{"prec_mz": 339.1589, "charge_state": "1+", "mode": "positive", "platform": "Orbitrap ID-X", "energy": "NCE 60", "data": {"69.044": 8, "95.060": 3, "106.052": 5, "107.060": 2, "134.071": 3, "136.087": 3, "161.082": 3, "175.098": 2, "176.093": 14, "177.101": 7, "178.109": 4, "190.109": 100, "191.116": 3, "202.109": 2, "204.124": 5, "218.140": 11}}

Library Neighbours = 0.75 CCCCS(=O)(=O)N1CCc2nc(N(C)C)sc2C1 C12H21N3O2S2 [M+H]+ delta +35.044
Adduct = [M+H]+
Neutral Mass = 338.1525
Formula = C14H22N6O2S
Rdbe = 7
Smiles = CCS(=O)(=O)N1CCN(c2nnc(-c3cccn3C)n2C)CC1
